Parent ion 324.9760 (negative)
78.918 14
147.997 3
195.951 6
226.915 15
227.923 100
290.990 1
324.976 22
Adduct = [M-H]-
Neutral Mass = 325.9837
Formula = C11H11BrN4OS
Fragments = 227.923 C6H3BrN3S-, 195.951 C6H3BrN3-, 78.918 Br-
Smiles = CN1CCC(Sc2nc3cc(Br)cnc3[nH]2)C1=O
Instrument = Bruker timsTOF Pro 2
Collision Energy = stepped 20/40/60 eV
Ccs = 164.2
